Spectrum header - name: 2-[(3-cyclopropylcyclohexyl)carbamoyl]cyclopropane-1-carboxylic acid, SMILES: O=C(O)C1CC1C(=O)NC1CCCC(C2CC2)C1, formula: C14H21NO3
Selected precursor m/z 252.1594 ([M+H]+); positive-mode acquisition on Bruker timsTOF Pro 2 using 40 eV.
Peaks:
small, <5%: 140.144
medium, 5-30%: 77.039	84.045	94.029	95.013	113.025	123.118
large, >30%: 79.055	81.071	112.040
